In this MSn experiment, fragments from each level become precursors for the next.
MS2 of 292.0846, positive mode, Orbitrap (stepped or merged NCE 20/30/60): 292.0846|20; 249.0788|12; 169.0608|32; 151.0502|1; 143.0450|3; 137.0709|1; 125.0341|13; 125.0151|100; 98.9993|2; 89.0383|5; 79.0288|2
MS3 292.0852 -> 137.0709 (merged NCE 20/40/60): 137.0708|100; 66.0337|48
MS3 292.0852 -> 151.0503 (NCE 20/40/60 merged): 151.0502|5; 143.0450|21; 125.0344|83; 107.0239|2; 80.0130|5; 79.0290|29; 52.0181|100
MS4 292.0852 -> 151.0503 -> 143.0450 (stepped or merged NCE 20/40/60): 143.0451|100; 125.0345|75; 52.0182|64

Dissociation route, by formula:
C14H15ClN3O2+ -(C7H6ClNO)-> C7H9N2O+
C14H15ClN3O2+ -(C7H8ClN)-> C7H7N2O2+
Adduct	[M+H]+
Formula	C14H14ClN3O2
Smiles	O=C(NCc1ccc(Cl)cc1)c1cn2c(n1)COCC2
